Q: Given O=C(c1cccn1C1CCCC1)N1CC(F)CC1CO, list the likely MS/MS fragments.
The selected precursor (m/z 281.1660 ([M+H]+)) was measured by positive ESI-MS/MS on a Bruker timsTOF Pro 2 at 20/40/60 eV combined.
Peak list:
strong (>30%): 162.0918 [C10H12NO+] 94.0289 [C5H4NO+]
medium (5-30%): 102.0716 [C5H9FN+] 281.1665 [C15H22FN2O2+]
weak (<5%): 120.0819 [C5H11FNO+] 66.0340 [C4H4N+] 69.0701 [C5H9+] 82.0656 [C5H8N+]
